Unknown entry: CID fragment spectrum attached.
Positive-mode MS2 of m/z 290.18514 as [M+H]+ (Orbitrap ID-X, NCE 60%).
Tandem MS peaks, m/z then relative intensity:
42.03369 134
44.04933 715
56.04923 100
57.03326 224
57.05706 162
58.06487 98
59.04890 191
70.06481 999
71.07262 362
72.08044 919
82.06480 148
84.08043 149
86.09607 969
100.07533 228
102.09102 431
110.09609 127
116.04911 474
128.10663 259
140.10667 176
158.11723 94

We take [M+H]+, so the intact neutral weighs 290.18514 - 1.0073 = 289.1779 Da.
Candidates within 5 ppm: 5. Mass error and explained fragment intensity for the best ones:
C11H24ClN7 -1.1 ppm, 70%
C9H20FN9O +1.3 ppm, 92%
C16H23N3O2 -4.0 ppm, 100%
C14H22F3N3 +4.4 ppm, 70%
C16H23N3O2 accounts for m/z 158.11723 as C8H16NO2+, something the runner-up C9H20FN9O cannot do.
best_formula=C16H23N3O2 ppm_error=-4.0 rdbe=7
Proposed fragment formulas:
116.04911 C8H6N+, loss of C8H18N2O2
86.09607 C5H12N+, loss of C11H12N2O2
72.08044 C4H10N+, loss of C12H14N2O2
70.06481 C4H8N+, loss of C12H16N2O2
44.04933 C2H6N+, loss of C14H18N2O2
Bond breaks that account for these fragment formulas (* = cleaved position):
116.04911 *Cc1ccc(C#N)cc1
72.08044 *CC(C)N(*)C
70.06481 *CC(C)N(*)C
The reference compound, CC1COCC(CO)(CNCc2ccc(C#N)cc2)N1C, has the formula C16H23N3O2.
